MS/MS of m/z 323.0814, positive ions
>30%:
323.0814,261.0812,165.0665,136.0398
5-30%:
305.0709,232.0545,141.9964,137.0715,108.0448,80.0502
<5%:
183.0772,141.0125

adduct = [M+H]+
formula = C13H14N4O4S
precursor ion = C13H15N4O4S+
fragments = 261.0812 C12H13N4OS+; 165.0665 C8H9N2O2+; 141.9964 C5H4NO2S+; 136.0398 C7H6NO2+; 108.0448 C6H6NO+
smiles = Cc1nn(C)c(=O)c(C(=O)NCc2nc(C(=O)O)cs2)c1C
instrument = Bruker timsTOF Pro 2
collision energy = stepped 20/40/60 eV
ccs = 167.7
